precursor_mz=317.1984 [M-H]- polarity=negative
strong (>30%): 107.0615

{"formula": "C17H26N4O2", "precursor_ion": "C17H25N4O2-", "fragments": "107.0615 C6H7N2-", "smiles": "Cc1cc(NC(=O)NC2CCN(C(=O)CC(C)C)CC2)ccn1", "instrument": "Bruker timsTOF Pro 2", "collision_energy": "40 eV", "ccs": "193.0"}
